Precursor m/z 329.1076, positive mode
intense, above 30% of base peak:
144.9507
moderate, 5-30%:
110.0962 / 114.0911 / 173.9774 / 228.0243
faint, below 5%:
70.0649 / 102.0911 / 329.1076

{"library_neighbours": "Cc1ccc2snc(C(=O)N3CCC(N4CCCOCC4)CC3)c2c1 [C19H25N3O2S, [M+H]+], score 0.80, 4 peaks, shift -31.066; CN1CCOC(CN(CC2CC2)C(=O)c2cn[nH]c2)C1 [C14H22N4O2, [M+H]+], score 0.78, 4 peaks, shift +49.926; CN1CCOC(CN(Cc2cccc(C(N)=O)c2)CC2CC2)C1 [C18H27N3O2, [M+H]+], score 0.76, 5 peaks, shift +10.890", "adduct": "[M+H]+", "neutral_mass": "328.1012", "formula": "C15H21ClN2O2S", "fragments": "228.0243 C10H11ClNOS+, 144.9507 C5H2ClOS+, 110.0962 C7H12N+", "diagnostic_ions": "70.0649 = pyrrolinium (proline/pyrrolidine immonium)", "smiles": "COC1CCN(C2CCN(C(=O)c3ccc(Cl)s3)CC2)C1", "instrument": "Orbitrap ID-X", "collision_energy": "45% (normalized)"}
